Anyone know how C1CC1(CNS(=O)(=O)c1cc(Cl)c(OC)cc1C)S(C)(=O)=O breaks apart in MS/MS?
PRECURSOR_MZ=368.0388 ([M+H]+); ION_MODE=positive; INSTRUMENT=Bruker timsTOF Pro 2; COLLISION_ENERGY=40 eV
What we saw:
m=77.0389 i=3 C6H5+ | m=91.0551 i=4 C7H7+ | m=105.0336 i=12 C7H5O+ | m=125.0155 i=19 C7H6Cl+ | m=133.0318 i=3 C5H9O2S+ | m=155.0258 i=100 C8H8ClO+ | m=171.0209 i=25 | m=218.9889 i=5 C8H8ClO3S+
